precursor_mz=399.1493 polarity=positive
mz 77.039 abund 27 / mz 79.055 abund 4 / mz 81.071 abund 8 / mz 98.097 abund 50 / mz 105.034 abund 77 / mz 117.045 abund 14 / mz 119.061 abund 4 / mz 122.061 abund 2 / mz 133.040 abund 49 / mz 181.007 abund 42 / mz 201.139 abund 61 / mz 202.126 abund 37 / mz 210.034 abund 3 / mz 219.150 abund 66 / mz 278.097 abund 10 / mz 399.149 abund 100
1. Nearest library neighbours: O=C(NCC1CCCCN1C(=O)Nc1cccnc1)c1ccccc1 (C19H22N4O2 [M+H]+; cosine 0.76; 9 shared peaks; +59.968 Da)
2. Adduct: [M+H]+
3. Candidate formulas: C20H22N4O3S (+1.9 ppm), C12H18F4N8O3 (-4.5 ppm), C13H25F3O10 (+5.1 ppm), C13H25ClFN6O3P (+5.5 ppm), C18H27ClF3O2P (+7.8 ppm); 143 CHNOPSFCl formulas within 10 ppm
4. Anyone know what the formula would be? C20H22N4O3S
5. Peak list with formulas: 219.150 C13H19N2O+, 201.139 C13H17N2+, 181.007 C7H5N2O2S+, 105.034 C7H5O+, 98.097 C6H12N+
6. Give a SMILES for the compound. O=C(NCC1CCCCN1S(=O)(=O)c1c[nH]c2ncccc12)c1ccccc1
7. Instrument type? Bruker timsTOF Pro 2
8. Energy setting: 20/40/60 eV combined
9. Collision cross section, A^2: 187.2
